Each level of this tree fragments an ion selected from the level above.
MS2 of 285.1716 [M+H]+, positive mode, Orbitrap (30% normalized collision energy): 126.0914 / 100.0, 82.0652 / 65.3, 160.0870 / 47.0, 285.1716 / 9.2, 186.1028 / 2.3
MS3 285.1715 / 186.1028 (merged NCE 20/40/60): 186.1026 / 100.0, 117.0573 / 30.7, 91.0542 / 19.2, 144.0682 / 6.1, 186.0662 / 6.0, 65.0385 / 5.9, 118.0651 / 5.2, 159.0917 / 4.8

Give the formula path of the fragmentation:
C16H21N4O+, minus C5H9NO gives C11H12N3+
formula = C16H20N4O
smiles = c1cnn(-c2ccc(NC(=O)CCC3CCNC3)cc2)c1
